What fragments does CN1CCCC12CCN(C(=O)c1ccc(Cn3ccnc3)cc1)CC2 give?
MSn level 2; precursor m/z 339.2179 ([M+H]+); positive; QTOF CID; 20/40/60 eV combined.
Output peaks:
BEGIN PEAKS
80.0512;4
81.0721;4
90.0471;3
98.0982;5
109.0913;5
110.0971;70
119.0511;4
120.0827;3
122.0987;4
132.0831;5
136.1113;7
138.1293;2
146.0961;7
148.0751;4
171.0808;3
241.1463;4
339.2179;100
END PEAKS
Ion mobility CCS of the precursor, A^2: 195.0
